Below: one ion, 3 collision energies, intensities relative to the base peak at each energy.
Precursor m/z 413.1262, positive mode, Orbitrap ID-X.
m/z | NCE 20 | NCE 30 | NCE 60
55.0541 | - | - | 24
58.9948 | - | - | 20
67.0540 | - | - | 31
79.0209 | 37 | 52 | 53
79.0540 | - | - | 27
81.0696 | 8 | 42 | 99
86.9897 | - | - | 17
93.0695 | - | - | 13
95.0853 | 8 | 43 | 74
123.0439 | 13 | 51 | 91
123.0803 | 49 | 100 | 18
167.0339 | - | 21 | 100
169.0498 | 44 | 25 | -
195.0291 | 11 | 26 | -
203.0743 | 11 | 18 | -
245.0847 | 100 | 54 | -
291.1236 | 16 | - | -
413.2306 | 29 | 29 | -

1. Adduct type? [M+H]+
2. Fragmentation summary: 291.1236 C16H19O5+; 86.9897 C3H3OS+; 79.0209 C2H7OS+; 58.9948 C2H3S+
3. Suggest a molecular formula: C19H24O8S
4. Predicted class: Phenylpropanoids and polyketides / Macrolides and analogues
5. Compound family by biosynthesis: Polyketides > Macrolides > Zearalenones
6. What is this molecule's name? Sumalarin C
7. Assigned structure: CC1CCCC(SCC(O)C(=O)O)CC(=O)c2c(O)cc(O)cc2CC(=O)O1
